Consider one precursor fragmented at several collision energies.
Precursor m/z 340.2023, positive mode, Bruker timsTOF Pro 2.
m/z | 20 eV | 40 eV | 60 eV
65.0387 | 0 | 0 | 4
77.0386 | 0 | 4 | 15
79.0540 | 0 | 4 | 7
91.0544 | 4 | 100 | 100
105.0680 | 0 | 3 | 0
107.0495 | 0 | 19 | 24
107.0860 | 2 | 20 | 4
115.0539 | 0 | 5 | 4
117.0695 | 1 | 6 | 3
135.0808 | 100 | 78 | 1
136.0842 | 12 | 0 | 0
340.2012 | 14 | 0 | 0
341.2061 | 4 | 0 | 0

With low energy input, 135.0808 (C9H11O+) is the prominent product ion; with high energy input, 91.0544 (C7H7+) is.
adduct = [M+H]+
fragments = 135.0808 C9H11O+; 107.0860 C8H11+; 107.0495 C7H7O+; 91.0544 C7H7+; 77.0386 C6H5+
formula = C20H25N3O2
smiles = CCOc1ccccc1CNCC1CC(=O)N(C)C1c1ccncc1
